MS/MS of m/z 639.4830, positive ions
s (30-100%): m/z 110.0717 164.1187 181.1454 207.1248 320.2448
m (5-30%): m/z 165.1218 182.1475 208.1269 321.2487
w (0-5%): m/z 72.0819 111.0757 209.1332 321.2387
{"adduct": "[2M+H]+", "formula": "C17H29N5O", "smiles": "N(CC1(CC)CCC1)C(=O)NC(c1nnc2n1CCC2)C(C)C", "instrument": "Bruker timsTOF Pro 2", "collision_energy": "60 eV", "ccs": "255.5"}
